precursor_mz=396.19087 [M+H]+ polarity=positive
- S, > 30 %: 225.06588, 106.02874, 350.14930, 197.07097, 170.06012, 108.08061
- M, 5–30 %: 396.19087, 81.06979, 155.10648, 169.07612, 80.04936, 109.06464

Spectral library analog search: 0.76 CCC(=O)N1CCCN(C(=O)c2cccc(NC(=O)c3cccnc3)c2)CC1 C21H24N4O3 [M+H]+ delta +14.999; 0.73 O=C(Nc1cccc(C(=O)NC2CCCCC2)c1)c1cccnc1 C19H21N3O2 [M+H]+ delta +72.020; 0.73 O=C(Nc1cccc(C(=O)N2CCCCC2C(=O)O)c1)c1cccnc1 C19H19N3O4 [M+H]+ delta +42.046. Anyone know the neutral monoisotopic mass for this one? 395.1845. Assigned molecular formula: C22H25N3O4. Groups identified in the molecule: amide, benzene ring, pyridine. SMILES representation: c1(NC(=O)c2cccnc2)cccc(C(=O)NC2CC(OCC)C23CCCO3)c1. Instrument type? Orbitrap ID-X. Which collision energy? NCE 15/20/30/60 merged.
